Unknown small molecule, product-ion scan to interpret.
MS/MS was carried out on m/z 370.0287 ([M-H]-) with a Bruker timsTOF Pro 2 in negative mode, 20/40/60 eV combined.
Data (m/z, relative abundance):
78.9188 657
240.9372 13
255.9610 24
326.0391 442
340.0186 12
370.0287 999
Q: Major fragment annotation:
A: 326.0391 C14H17BrNO3-, 78.9188 Br-
Q: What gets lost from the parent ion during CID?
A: CO2 (carbon dioxide) to 326.0391
Q: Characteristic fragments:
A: 78.9188 = bromide
Q: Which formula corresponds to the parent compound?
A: C15H18BrNO5
Q: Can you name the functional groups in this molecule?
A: carboxylic acid; amide; methoxy; benzene ring; pyrrolidine; aryl bromide
Q: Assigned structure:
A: C1(C(=O)O)CCN(C(=O)c2cc(Br)c(OCC)c(OC)c2)C1
